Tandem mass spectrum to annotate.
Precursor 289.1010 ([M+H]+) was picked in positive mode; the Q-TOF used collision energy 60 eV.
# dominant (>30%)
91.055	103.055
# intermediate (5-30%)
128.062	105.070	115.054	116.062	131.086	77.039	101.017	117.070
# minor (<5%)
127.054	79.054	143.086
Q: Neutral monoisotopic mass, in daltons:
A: 288.0932
Q: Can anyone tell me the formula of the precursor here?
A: C15H17N2O2S+
Q: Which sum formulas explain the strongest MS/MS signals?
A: 128.062 C10H8+; 115.054 C9H7+; 105.070 C8H9+; 103.055 C8H7+; 91.055 C7H7+
Q: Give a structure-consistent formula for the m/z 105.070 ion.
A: C8H9+
Q: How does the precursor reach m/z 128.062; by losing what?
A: C5H9N2O2S
Q: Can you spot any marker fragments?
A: 77.039 = phenyl
Q: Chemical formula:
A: C15H16N2O2S
Q: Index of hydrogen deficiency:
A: 9
Q: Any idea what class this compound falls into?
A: Benzene and substituted derivatives
Q: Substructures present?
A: amide; benzene ring; thiazole
Q: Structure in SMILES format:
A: O=C(Nc1nccs1)C1(c2ccccc2)CCOCC1
